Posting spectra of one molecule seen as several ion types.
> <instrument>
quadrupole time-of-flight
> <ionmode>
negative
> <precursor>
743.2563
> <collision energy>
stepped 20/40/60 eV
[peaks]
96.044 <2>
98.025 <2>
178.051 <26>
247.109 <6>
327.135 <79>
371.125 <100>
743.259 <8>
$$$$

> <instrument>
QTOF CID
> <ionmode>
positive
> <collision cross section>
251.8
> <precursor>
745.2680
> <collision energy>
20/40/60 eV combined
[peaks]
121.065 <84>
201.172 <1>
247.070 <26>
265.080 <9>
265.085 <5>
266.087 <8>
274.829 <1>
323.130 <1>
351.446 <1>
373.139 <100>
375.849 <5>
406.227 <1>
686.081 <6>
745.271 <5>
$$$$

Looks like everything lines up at 372.1318 from 743.2563 as [2M-H]-, 372.1304 from 745.2680 as [2M+H]+ neutral.
What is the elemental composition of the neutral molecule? C19H20N2O6
Determine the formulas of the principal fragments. from the [2M+H]+ precursor, 373.139 C19H21N2O6+, 247.070 C12H11N2O4+, 121.065 C8H9O+
Proper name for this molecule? 5-[({1-[(4-methoxyphenyl)methyl]-5-oxopyrrolidin-3-yl}formamido)methyl]furan-2-carboxylic acid
SMILES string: o1c(CNC(=O)C2CC(=O)N(Cc3ccc(OC)cc3)C2)ccc1C(=O)O
